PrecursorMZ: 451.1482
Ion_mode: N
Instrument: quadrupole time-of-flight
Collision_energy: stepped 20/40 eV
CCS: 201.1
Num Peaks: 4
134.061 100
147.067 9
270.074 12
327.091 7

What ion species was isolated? [M+HCOO]-. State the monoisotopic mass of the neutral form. 406.1504. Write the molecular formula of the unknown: C21H21F3N2O3. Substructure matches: amide, benzene ring, trifluoromethyl. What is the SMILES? O=C(Cc1ccccc1)NCCC(=O)N1CCCc2cc(OC(F)(F)F)ccc21.
